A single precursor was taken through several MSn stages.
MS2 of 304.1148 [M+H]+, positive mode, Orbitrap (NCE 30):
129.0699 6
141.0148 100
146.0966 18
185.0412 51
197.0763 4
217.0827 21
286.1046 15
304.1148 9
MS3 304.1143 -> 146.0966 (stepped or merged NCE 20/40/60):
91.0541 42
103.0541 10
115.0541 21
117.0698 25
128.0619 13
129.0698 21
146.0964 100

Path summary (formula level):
C17H16F2NO2+ -(C7H4F2O2)-> C10H12N+
- Predicted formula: C17H15F2NO2
- Connectivity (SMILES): O=C(c1c(F)cccc1F)N1CCOC(c2ccccc2)C1
